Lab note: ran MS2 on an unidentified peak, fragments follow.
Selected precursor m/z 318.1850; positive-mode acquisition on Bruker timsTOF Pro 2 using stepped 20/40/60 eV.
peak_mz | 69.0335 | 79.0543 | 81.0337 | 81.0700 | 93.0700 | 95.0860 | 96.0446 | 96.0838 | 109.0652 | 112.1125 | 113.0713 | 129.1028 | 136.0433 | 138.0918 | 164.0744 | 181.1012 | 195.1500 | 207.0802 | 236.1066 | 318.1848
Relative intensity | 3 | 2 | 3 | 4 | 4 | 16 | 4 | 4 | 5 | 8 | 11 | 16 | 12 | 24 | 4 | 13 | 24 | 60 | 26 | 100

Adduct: [M+H]+
Formula: C14H27N3O3S
Smiles: CCN(CCCNC(=O)N1CC2C(C1)C2(C)C)S(C)(=O)=O
